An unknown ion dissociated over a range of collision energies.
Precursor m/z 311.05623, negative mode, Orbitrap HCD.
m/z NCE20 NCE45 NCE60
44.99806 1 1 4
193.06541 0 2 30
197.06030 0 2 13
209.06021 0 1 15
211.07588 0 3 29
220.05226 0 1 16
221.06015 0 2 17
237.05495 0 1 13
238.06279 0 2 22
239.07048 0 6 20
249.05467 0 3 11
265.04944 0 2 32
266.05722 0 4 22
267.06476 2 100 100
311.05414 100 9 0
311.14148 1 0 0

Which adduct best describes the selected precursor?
[M-H]-
Peak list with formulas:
267.06476 C16H11O4-; 266.05722 C16H10O4-; 265.04944 C16H9O4-; 249.05467 C16H9O3-; 239.07048 C15H11O3-; 238.06279 C15H10O3-; 237.05495 C15H9O3-; 221.06015 C15H9O2-
Deduce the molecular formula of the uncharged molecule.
C17H12O6
Annotated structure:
O=C(O)c1cc(-c2ccc(O)c(O)c2)c2cc(O)c(O)cc2c1
Common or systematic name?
KS IV
